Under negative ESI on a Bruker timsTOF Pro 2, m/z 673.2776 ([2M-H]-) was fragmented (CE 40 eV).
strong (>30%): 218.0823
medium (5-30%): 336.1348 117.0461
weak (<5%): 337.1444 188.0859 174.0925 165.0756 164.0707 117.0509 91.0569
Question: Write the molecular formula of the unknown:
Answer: C19H19N3O3
Question: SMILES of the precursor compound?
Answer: O=C(CCn1cnc2ccccc21)NC(Cc1ccccc1)C(=O)O
